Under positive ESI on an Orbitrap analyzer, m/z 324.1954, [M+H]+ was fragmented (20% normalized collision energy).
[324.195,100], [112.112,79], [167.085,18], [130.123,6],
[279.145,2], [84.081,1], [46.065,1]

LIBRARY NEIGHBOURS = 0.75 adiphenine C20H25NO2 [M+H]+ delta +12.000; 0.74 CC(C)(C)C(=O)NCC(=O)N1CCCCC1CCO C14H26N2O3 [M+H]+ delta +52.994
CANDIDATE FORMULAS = C21H25NO2 (-1.3 ppm), C14H22FN7O (+3.5 ppm), C15H31Cl2N3 (-4.3 ppm); 13 CHNOPSFCl formulas within 5 ppm
FORMULA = C21H25NO2
FRAGMENTS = 167.085 C13H11+; 130.123 C7H16NO+; 112.112 C7H14N+
CLASS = Benzenoids > Benzene and substituted derivatives > Diphenylmethanes
SMILES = C(C(=O)OC1CCCN(CC)C1)(c1ccccc1)c1ccccc1
NAME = piperidolate
